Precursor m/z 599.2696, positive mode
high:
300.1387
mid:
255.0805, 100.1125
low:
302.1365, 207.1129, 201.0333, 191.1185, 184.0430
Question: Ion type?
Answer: [2M+H]+
Question: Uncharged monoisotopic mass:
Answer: 299.1304
Question: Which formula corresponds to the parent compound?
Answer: C13H21N3O3S
Question: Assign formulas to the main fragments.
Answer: 100.1125 C6H14N+
Question: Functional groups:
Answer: amide; sulfonamide
Question: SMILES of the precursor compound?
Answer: C=C(C)CN(CC)C(=O)c1cc(S(=O)(=O)N(C)C)c[nH]1
Question: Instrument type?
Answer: Bruker timsTOF Pro 2
Question: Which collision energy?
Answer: stepped 20/40/60 eV
Question: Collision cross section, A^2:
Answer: 233.2
